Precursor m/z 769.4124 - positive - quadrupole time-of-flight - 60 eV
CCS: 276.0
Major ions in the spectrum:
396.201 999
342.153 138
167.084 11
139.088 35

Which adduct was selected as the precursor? [2M+Na]+
Which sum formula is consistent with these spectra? C19H27N5O3
Output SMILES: O=C(CN1CCN(C2CC2)C1=O)N1CCC(c2nc(C3CCC3)no2)CC1
Structure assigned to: 1-{2-[4-(3-cyclobutyl-1,2,4-oxadiazol-5-yl)piperidin-1-yl]-2-oxoethyl}-3-cyclopropylimidazolidin-2-one
